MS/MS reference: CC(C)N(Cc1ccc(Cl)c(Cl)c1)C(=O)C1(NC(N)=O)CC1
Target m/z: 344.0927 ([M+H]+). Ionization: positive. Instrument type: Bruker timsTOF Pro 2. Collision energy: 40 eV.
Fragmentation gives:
84.0440, 4 = C4H6NO+; 99.0556, 27 = C4H7N2O+; 122.9997, 3 = C7H4Cl+; 127.0506, 9 = C5H7N2O2+; 158.9768, 100 = C7H5Cl2+
Collision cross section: 172.4
